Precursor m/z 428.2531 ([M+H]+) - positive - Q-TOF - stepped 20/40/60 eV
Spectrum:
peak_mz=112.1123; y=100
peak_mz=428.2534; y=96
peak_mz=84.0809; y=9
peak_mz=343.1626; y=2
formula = C22H32F3N3O2
diagnostic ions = 84.0809 = tetrahydropyridinium (piperidine type)
smiles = CCN1CCC(N2CCC(C(=O)NCCc3ccc(OC(F)(F)F)cc3)CC2)CC1
name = 1'-ethyl-N-{2-[4-(trifluoromethoxy)phenyl]ethyl}-[1,4'-bipiperidine]-4-carboxamide
